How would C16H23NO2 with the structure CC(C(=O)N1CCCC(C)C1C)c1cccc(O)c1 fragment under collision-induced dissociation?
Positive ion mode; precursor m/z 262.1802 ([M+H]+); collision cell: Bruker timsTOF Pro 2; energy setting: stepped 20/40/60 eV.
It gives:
strong (>30%): 114.129 [C7H16N+] 121.065 [C8H9O+] 262.181 [C16H24NO2+]
medium (5-30%): 77.040 [C6H5+] 91.055 [C7H7+] 93.071 [C7H9+] 97.102 [C7H13+] 103.055 [C8H7+]
Collision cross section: 162.9
